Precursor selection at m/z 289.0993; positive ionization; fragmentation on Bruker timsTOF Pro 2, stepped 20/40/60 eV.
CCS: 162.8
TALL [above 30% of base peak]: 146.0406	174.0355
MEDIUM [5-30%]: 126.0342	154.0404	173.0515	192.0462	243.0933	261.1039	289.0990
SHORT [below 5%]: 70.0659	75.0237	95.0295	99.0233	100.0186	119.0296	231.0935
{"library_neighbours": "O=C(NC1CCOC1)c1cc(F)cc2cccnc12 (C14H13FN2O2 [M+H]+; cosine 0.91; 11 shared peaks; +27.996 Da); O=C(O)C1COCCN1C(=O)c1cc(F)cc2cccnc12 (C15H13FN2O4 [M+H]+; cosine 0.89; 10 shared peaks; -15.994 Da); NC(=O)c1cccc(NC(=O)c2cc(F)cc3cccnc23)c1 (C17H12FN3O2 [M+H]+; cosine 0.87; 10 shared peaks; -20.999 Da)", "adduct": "[M+H]+", "neutral_mass": "288.0910", "candidate_formulas": "C8H19ClFN4O2P (+0.7 ppm), C15H13FN2O3 (+3.5 ppm), C13H15F3N2S (+4.2 ppm), C11H12N8S (+5.1 ppm); 47 CHNOPSFCl formulas within 10 ppm", "formula": "C15H13FN2O3", "precursor_ion": "C15H14FN2O3+", "neutral_losses": "CO (carbon monoxide) to 261.1039", "smiles": "CC1(NC(=O)c2cc(F)cc3cccnc23)CCOC1=O"}
